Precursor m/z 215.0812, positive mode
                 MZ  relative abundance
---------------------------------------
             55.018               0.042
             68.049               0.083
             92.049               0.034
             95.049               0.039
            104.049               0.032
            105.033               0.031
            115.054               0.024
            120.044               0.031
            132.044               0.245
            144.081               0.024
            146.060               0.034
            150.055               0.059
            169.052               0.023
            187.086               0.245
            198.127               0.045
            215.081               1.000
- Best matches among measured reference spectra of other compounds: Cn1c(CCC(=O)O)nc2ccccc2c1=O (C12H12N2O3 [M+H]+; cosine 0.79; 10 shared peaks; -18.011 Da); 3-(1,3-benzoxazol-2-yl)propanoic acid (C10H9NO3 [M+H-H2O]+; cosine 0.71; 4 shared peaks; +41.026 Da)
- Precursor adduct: [M+H-H2O]+
- Which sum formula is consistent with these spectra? C12H12N2O3
- Structure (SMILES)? n1(C)c(CCC(=O)O)nc(=O)c2ccccc21
- Instrument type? Orbitrap ID-X
- CE: NCE 20/60 merged
